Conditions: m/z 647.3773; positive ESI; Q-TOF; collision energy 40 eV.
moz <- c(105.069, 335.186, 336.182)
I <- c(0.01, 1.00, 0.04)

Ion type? [2M+Na]+
What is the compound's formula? C18H24N4O
Compound: N-[1-(3-methylphenyl)cyclopentyl]-4-(1H-1,2,4-triazol-1-yl)butanamide
Predicted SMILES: Cc1cccc(C2(NC(=O)CCCn3cncn3)CCCC2)c1
